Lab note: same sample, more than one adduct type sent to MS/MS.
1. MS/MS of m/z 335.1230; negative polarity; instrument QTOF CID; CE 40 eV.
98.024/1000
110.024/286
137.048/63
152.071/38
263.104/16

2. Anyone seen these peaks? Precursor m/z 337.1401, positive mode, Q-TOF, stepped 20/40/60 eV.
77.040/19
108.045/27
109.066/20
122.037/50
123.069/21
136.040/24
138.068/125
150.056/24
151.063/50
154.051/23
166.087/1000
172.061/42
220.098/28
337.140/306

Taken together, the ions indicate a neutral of 336.1303 from 335.1230 as [M-H]-; 336.1328 from 337.1401 as [M+H]+.
Suggest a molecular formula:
C16H20N2O6
Key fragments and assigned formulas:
from the [M+H]+ precursor, 172.061 C7H10NO4+; 166.087 C9H12NO2+; 151.063 C8H9NO2+; 138.068 C8H10O2+; 122.037 C7H6O2+
Write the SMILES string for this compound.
COc1cc(OC)cc(N2CC(C(=O)NCCC(=O)O)CC2=O)c1
